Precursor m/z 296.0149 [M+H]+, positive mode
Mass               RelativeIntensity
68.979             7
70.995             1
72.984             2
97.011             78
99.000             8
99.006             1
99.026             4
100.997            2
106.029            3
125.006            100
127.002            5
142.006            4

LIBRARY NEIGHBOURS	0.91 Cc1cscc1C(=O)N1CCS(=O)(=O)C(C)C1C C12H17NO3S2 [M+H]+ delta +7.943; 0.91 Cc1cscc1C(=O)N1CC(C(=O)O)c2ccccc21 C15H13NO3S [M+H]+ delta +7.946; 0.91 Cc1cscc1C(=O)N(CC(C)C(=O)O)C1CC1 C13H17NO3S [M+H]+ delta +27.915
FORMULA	C13H10ClNO3S
PRECURSOR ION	C13H11ClNO3S+
SMILES	Cc1cscc1C(=O)Nc1ccc(C(=O)O)c(Cl)c1
INSTRUMENT	Bruker timsTOF Pro 2
COLLISION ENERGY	60 eV
CCS	167.8
